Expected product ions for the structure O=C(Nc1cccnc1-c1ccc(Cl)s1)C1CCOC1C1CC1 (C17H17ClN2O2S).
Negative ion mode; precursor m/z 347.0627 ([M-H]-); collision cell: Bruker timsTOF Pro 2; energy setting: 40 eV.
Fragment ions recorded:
172.011 / 6 C9H4N2S-; 173.018 / 100 C9H5N2S-; 221.108 / 2; 239.028 / 4 C13H7N2OS-; 241.045 / 9 C13H9N2OS-
Collision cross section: 178.6
